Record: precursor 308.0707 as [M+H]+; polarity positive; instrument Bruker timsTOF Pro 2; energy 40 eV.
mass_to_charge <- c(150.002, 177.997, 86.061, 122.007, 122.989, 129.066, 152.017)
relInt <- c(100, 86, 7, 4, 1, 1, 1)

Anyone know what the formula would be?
C13H13N3O4S
Annotation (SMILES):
C1(C(N)=O)CN(C(=O)c2cnc(-c3ccco3)s2)CCO1
